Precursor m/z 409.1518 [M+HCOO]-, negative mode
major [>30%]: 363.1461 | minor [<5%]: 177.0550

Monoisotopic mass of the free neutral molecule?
364.1535
Q: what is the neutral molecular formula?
C20H20N4O3
Major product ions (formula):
363.1461 C20H19N4O3-
Structure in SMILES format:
COc1ccc2c(c1)CC(C(=O)NCc1ccnc(-n3ccnc3)c1)CO2
Instrument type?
Orbitrap ID-X
Collision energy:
NCE 15%
